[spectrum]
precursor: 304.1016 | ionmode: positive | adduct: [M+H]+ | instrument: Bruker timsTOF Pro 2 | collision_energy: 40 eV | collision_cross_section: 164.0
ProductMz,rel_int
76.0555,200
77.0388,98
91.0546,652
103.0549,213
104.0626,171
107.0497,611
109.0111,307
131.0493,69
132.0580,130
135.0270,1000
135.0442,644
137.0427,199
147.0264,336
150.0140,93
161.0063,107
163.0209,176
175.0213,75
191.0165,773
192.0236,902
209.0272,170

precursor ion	C13H19FNO4S+
formula	C13H18FNO4S
rdbe	5
groups	carboxylic acid, sulfonamide, benzene ring
smiles	CC(C)c1ccc(C(=O)O)cc1S(=O)(=O)N(C)CCF
